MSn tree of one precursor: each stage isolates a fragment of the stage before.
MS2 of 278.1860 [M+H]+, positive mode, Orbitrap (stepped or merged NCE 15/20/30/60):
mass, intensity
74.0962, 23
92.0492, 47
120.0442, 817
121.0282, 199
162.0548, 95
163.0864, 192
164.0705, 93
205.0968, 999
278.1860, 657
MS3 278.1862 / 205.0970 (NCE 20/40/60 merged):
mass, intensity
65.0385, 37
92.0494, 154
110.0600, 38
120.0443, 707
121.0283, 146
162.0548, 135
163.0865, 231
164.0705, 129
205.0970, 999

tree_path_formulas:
C15H24N3O2+, minus C4H11N gives C11H13N2O2+
What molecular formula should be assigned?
C15H23N3O2
Enter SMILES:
c1(NC(C)=O)ccc(C(=O)NCCN(CC)CC)cc1
What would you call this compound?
N-Acetylprocainamide
